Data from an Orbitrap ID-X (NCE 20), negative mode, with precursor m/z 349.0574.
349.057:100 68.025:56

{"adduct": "[M-H]-", "formula": "C15H12F2N4O2S", "fragments": "68.025 C2H2N3-", "rdbe": "11", "groups": "aniline nitrogen, sulfonamide, benzene ring, aryl fluoride", "smiles": "O=S(=O)(Nc1ccc(Cn2cncn2)cc1)c1cc(F)cc(F)c1", "name": "3,5-DIFLUORO-N-{4-[(1H-1,2,4-TRIAZOL-1-YL)METHYL]PHENYL}BENZENE-1-SULFONAMIDE"}
